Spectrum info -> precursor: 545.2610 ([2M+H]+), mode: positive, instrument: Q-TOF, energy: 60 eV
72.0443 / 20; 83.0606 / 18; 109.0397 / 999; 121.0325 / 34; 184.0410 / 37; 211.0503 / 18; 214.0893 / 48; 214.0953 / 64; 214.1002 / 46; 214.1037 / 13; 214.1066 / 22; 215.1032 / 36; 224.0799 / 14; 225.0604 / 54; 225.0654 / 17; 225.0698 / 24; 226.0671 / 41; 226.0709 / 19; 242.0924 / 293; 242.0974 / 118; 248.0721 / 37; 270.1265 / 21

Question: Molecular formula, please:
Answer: C14H16N4O2
Question: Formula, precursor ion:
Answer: C28H33N8O4+
Question: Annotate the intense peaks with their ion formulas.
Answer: 242.0924 C13H12N3O2+, 109.0397 C5H5N2O+
Question: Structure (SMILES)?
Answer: CNC(=O)Cc1ccc(NC(=O)c2cnn(C)c2)cc1
